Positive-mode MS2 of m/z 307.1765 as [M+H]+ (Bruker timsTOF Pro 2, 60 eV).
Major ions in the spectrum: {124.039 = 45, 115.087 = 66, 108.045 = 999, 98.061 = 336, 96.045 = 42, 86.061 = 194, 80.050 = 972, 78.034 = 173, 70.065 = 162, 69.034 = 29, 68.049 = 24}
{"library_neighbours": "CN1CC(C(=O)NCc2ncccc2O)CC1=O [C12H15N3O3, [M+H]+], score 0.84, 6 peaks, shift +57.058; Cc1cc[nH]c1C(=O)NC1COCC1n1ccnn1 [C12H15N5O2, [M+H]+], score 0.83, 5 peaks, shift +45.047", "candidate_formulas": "C15H22N4O3 (+0.1 ppm), C14H26O7 (+4.5 ppm), C13H27N2O4P (-5.3 ppm), C13H21F3N4O (+8.1 ppm); 16 CHNOPSFCl formulas within 10 ppm", "formula": "C15H22N4O3", "diagnostic_ions": "70.065 = pyrrolinium (proline/pyrrolidine immonium)", "smiles": "CC(C)Oc1ncccc1CNC(=O)N1CCC(C(N)=O)C1"}
